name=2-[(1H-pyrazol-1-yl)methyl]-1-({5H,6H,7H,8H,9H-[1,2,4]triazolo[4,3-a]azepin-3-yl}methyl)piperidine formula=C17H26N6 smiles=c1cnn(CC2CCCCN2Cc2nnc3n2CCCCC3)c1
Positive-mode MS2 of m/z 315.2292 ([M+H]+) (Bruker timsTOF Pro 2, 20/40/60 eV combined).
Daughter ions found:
strong (>30%): 110.097 178.134 315.230
medium (5-30%): 82.065
CCS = 174.7
